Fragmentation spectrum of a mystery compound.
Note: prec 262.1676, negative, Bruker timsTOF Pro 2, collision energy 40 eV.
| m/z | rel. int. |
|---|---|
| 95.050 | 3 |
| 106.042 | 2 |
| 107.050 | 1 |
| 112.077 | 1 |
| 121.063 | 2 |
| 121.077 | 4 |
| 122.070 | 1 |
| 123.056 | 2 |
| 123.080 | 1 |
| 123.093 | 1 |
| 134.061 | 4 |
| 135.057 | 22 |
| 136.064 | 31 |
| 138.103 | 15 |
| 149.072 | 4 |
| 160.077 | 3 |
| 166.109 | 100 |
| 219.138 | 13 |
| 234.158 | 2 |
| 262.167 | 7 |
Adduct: [M-H]-
Neutral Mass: 263.1746
Formula: C13H21N5O
Name: 2-cyclopropyl-1-{2-[(2H-1,2,3,4-tetrazol-5-yl)methyl]piperidin-1-yl}propan-1-one
Smiles: [nH]1nnc(CC2CCCCN2C(=O)C(C)C2CC2)n1
